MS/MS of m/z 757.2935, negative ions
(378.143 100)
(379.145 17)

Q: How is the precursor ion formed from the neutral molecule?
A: [2M-H]-
Q: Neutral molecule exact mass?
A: 379.1508
Q: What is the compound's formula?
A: C19H20F3N3O2
Q: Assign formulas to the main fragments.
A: 378.143 C19H19F3N3O2-
Q: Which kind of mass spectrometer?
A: Bruker timsTOF Pro 2
Q: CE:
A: 60 eV
Q: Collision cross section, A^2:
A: 280.5
